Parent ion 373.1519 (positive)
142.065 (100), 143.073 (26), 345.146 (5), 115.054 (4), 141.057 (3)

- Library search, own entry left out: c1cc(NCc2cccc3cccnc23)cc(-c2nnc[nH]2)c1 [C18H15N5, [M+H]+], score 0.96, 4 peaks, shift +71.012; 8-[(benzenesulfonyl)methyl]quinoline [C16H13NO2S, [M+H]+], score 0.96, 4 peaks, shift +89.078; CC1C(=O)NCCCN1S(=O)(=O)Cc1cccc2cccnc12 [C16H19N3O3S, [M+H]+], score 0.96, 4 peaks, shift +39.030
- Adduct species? [M+H]+
- Formula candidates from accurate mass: C19H16N8O (-0.2 ppm), C11H26ClN6O4P (+1.2 ppm), C18H20N4O5 (+3.4 ppm), C16H28ClF2O3P (+3.6 ppm); 44 CHNOPSFCl formulas within 5 ppm
- What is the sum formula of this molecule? C19H16N8O
- Structural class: Quinolines and derivatives
- Which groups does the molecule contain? alcohol; benzene ring; pyridine; pyrazole
- Any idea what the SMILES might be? OCCn1cc(-c2cnc3nnn(Cc4ccc5ncccc5c4)c3n2)cn1
- MS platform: Orbitrap ID-X
- Collision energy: NCE 15/20/60 merged
